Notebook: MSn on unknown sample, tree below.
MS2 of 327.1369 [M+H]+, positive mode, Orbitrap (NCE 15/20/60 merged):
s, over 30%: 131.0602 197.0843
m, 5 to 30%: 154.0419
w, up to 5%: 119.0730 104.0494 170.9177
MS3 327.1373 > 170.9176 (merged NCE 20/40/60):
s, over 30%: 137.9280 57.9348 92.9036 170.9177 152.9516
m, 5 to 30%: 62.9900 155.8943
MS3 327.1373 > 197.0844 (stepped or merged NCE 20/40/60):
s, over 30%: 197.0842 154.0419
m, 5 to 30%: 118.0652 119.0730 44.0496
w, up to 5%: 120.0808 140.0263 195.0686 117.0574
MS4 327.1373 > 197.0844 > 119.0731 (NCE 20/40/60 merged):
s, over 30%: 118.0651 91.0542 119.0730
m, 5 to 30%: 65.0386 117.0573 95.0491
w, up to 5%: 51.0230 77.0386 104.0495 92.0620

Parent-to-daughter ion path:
C18H20ClN4+ -(C8H6N2)-> C10H14ClN2+ -(C2H5ClN)-> C8H9N+
formula	C18H19ClN4
smiles	Clc1ccc(N2CCN(Cc3c[nH]c4ncccc34)CC2)cc1
